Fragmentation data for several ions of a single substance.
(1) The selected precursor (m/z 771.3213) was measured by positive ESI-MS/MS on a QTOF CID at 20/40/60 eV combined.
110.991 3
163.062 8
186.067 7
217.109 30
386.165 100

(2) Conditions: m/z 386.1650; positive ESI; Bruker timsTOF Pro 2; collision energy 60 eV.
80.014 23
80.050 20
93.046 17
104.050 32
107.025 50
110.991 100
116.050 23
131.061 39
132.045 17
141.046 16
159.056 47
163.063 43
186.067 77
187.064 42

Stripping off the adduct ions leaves 385.1570 from 771.3213 as [2M+H]+, 385.1577 from 386.1650 as [M+H]+.
{"formula": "C19H23N5O2S", "fragments": "from the [M+H]+ precursor, 186.067 C10H8N3O+; 163.063 C7H7N4O+; 110.991 C5H3OS+; 80.050 C5H6N+", "smiles": "CCCN(C(=O)c1cccs1)C1CCN(c2ncnc3onc(C)c23)CC1", "name": "N-(1-{3-methyl-[1,2]oxazolo[5,4-d]pyrimidin-4-yl}piperidin-4-yl)-N-propylthiophene-2-carboxamide"}
